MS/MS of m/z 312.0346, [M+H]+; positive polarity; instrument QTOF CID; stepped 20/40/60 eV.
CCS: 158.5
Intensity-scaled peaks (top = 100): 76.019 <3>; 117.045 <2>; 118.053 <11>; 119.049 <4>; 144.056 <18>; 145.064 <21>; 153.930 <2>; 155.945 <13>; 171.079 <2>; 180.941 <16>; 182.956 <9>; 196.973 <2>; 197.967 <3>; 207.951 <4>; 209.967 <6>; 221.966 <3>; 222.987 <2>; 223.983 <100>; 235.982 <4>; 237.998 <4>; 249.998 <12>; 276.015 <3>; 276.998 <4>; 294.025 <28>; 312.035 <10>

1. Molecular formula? C12H14BrN3O2
2. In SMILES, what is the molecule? CC(O)C1CN(c2ncc(Br)cc2C#N)CCO1
